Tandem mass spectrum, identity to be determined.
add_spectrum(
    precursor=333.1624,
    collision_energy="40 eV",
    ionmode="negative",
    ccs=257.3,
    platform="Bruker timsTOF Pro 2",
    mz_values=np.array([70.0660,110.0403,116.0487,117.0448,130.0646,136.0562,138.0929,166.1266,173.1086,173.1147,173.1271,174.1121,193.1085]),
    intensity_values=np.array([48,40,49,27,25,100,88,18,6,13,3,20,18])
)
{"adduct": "[M-H]-", "formula": "C18H23FN2O3", "smiles": "O=C(O)C1(C(=O)N2CCCN(c3ccccc3F)CC2)CCCC1"}
